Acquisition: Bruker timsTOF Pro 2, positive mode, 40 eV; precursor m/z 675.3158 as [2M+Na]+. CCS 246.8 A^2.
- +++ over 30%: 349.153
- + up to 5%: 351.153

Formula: C19H22N2O3
Fragments: 349.153 C19H22N2NaO3+
